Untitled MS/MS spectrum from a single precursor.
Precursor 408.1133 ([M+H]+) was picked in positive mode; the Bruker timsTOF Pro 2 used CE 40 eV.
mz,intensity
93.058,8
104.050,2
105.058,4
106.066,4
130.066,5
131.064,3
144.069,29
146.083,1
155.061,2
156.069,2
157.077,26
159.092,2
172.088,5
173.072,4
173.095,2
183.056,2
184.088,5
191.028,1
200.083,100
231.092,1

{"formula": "C20H17N5O3S", "smiles": "Cc1cc(Oc2ncccn2)ccc1NS(=O)(=O)c1cnn(-c2ccccc2)c1"}
